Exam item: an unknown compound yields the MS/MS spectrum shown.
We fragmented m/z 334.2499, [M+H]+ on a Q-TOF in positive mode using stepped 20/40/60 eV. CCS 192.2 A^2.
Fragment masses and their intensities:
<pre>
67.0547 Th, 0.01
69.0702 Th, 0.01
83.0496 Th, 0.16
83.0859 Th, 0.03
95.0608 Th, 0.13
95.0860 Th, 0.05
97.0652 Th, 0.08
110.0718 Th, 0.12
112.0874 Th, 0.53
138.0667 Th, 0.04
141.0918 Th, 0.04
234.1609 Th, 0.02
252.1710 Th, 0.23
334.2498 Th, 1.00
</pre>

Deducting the [M+H]+ adduct from the precursor gives 334.2499 - 1.0073 = 333.2426 Da.
Mass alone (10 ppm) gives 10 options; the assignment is C19H31N3O2, error +3.0 ppm, RDBE 6.
Interpretation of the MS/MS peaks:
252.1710 C13H22N3O2+, loss of C6H10
112.0874 C5H10N3+, loss of C14H22O2
110.0718 C5H8N3+, loss of C14H24O2
95.0608 C5H7N2+, loss of C14H25NO2
83.0496 C5H7O+, loss of C14H25N3O
The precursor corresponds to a C19H31N3O2 species with structure n1(C2CCCCC2)nc(C)c(NC(=O)C(C)C2CCOCC2)c1C.
